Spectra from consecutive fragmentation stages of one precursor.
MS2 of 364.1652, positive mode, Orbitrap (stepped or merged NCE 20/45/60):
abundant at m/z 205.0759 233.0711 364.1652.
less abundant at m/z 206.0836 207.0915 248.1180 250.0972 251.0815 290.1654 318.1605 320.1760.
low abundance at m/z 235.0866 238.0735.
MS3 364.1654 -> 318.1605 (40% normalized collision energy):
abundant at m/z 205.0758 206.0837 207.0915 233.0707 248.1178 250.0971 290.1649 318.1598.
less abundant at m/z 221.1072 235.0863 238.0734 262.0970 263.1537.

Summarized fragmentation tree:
C21H22N3O3+ -(CH2O2)-> C20H20N3O+
Precursor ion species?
[M+H]+
Suggest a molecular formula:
C21H21N3O3
In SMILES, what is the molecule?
CC(C)CC(NC(=O)c1cc(-c2ccccn2)nc2ccccc12)C(=O)O
